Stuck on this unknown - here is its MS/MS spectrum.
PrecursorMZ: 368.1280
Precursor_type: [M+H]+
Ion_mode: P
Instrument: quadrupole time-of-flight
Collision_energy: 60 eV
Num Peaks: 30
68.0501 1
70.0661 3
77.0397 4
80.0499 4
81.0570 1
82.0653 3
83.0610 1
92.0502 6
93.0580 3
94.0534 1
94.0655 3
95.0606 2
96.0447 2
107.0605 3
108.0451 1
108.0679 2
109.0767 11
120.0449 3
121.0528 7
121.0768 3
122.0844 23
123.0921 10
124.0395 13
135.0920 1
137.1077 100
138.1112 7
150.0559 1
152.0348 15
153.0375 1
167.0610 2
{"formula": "C16H21N3O5S", "smiles": "CCc1nn(C)c(CC)c1S(=O)(=O)Nc1cc(C(=O)O)ccc1OC"}
